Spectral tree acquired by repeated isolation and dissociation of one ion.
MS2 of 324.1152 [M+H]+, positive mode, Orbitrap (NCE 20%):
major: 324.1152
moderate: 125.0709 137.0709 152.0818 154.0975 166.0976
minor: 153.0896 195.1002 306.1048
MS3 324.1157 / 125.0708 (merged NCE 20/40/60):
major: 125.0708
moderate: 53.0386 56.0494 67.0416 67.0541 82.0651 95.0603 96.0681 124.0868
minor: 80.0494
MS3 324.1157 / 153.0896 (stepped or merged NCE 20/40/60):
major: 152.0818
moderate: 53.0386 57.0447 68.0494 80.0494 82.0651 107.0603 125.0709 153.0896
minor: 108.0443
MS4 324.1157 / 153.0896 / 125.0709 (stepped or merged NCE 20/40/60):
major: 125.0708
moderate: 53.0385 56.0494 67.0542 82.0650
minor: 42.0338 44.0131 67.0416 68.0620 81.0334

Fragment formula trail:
C15H16F2N3O3+, minus C9H7F2NO2 gives C6H9N2O+
C15H16F2N3O3+, minus C8H5F2O2 gives C7H11N3O+, minus CH2N gives C6H9N2O+
Question: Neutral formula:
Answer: C15H15F2N3O3
Question: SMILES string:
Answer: C(Oc1cc(F)cc(F)c1)C(=O)N1CCc2c(n(C)[nH]c2=O)C1
